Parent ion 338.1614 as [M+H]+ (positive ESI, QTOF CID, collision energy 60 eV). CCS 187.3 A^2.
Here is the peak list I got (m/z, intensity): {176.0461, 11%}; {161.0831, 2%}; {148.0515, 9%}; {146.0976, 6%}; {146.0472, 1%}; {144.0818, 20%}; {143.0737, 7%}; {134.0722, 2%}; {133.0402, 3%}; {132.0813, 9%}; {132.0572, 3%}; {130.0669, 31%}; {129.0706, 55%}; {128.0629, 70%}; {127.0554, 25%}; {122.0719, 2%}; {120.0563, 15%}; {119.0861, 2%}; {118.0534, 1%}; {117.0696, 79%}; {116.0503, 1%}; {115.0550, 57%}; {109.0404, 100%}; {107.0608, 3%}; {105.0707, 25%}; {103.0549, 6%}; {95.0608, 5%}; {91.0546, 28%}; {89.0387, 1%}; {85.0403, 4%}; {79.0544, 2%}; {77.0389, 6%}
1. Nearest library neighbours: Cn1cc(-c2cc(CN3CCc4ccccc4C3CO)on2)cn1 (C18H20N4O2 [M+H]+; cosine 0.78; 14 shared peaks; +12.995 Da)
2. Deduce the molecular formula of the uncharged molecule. C18H19N5O2
3. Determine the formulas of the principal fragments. 129.0706 C10H9+, 128.0629 C10H8+, 117.0696 C9H9+, 115.0550 C9H7+, 109.0404 C5H5N2O+
4. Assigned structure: Cn1ccc(-c2cc(C(=O)NCC3Cc4ccccc4CN3)no2)n1
